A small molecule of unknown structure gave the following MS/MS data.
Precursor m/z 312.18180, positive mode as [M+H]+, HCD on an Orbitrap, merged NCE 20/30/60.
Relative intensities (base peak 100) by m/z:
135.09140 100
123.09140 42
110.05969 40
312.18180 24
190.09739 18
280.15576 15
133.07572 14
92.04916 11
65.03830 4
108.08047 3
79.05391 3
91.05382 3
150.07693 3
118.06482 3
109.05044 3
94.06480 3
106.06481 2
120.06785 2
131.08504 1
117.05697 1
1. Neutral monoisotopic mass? 311.1746
2. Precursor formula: C17H22N5O+
3. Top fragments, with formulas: 280.15576 C16H18N5+, 190.09739 C10H12N3O+, 135.09140 C8H11N2+, 133.07572 C8H9N2+, 123.09140 C7H11N2+
4. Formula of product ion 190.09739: C10H12N3O+
5. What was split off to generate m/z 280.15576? CH4O
6. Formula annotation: C17H21N5O
7. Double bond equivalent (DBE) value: 10
8. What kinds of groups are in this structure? amide; aniline nitrogen; pyridine; pyrimidine
9. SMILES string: CN(C)c1ncccc1CNC(=O)c1ncnc2c1CCCC2
